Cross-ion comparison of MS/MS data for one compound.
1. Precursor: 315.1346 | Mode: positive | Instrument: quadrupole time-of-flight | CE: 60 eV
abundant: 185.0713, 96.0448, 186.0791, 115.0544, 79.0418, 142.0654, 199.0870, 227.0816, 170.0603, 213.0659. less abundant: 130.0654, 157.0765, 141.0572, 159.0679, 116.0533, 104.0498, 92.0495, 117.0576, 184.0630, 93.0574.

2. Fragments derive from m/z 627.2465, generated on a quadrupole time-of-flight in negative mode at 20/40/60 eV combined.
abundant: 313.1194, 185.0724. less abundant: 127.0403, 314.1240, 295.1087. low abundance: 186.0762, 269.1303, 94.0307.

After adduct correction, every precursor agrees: 314.1273 from 315.1346 as [M+H]+, 314.1269 from 627.2465 as [2M-H]-.
Formula: C17H18N2O4
Fragments: from the [M+H]+ precursor, 186.0791 C11H10N2O+, 185.0713 C11H9N2O+, 142.0654 C10H8N+, 96.0448 C5H6NO+, 79.0418 C5H5N+
Smiles: CC(C)(CC(=O)Nc1cccc(Oc2ccncc2)c1)C(=O)O
